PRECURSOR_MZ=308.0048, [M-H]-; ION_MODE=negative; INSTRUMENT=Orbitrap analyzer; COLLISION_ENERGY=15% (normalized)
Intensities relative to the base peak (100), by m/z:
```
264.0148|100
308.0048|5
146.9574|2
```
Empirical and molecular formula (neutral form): C13H11NO4S2. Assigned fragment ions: 264.0148 C12H10NO2S2-. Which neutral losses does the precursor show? CO2 (carbon dioxide) to 264.0148. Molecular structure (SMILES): O=C(O)c1cc(S(=O)(=O)N2CCc3ccccc32)cs1.
